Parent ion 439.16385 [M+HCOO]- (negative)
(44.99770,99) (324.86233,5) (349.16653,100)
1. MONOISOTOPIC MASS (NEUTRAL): 394.1652
2. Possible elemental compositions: C19H27N2O5P (-0.3 ppm), C18H23FN4O5 (+1.0 ppm), C15H27ClF4N2O3 (+2.6 ppm); 57 CHNOPSFCl formulas within 5 ppm
3. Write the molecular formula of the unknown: C18H23FN4O5
4. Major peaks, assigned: 349.16653 C17H22FN4O3-, 44.99770 CHO2-
5. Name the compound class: Diazinanes / Piperazines
6. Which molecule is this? Eperezolid
7. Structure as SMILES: CC(=O)NCC1CN(c2ccc(N3CCN(C(=O)CO)CC3)c(F)c2)C(=O)O1
8. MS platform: Orbitrap ID-X
9. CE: NCE 20%
